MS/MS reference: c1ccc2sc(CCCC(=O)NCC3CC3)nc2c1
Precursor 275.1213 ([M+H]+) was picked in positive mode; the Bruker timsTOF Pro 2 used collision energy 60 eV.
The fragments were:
# intense, >30%
109.0116, 148.0224 [C8H6NS+], 149.0298 [C8H7NS+], 162.0381 [C9H8NS+], 176.0539 [C10H10NS+]
# moderate, 5-30%
104.0502, 108.0037, 136.0221 [C7H6NS+], 143.0733, 174.0379 [C10H8NS+], 175.0459 [C10H9NS+]
# faint, <5%
115.0552, 117.0579, 121.0111, 135.0145 [C7H5NS+], 161.0297 [C9H7NS+]
Collision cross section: 164.7
